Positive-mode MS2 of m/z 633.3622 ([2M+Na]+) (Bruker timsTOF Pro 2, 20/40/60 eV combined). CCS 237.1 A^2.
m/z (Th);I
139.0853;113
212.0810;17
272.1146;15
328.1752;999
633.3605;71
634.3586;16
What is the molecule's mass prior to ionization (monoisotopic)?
305.1852
Which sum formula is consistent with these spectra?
C15H23N5O2
SMILES:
CNC(=O)CCN(C)C(=O)Nc1cc(C#N)cn1C(C)(C)C
